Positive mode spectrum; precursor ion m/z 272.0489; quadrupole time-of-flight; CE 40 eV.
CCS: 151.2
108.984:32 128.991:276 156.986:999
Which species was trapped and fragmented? [M+H]+. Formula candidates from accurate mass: C13H6F5N (-1.5 ppm), C12H11ClFNO3 (+1.8 ppm), C8H4F3N7O (-4.9 ppm), C9H9N3O7 (-9.0 ppm); 31 CHNOPSFCl formulas within 10 ppm. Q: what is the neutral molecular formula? C12H11ClFNO3. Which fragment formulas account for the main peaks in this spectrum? 156.986 C7H3ClFO+; 128.991 C6H3ClF+; 108.984 C6H2Cl+. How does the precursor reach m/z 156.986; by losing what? C5H9NO2. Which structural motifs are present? carboxylic acid, amide, benzene ring, pyrrolidine, aryl fluoride, aryl chloride. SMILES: O=C(O)C1CCCN1C(=O)c1ccc(F)cc1Cl. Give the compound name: (2R)-1-(2-chloro-4-fluorobenzoyl)pyrrolidine-2-carboxylic acid.
